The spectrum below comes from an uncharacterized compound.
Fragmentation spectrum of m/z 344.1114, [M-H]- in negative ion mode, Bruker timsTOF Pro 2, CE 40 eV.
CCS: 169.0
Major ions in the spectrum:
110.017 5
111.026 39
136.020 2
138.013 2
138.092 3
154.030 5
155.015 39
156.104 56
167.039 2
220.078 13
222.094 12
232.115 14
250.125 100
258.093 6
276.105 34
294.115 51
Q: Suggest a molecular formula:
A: C16H18F3NO4
Q: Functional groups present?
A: carboxylic acid; amide; benzene ring; piperidine; aryl fluoride
Q: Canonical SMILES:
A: O=C(O)CCC1CCCN(C(=O)c2ccc(F)cc2OC(F)F)C1
